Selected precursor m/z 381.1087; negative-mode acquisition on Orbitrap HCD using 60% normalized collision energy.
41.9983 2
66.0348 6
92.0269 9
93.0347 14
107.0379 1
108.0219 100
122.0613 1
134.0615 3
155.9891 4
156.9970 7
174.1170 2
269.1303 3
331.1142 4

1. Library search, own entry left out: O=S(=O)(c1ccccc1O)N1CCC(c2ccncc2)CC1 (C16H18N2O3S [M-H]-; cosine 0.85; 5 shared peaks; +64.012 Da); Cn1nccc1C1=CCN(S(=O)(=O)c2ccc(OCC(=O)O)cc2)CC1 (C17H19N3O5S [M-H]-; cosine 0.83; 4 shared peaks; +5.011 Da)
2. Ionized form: [M-H]-
3. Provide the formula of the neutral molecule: C18H20F2N2O3S
4. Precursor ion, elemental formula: C18H19F2N2O3S-
5. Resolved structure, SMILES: CCCN1Cc2cccc(NS(=O)(=O)c3ccccc3OC(F)F)c2C1
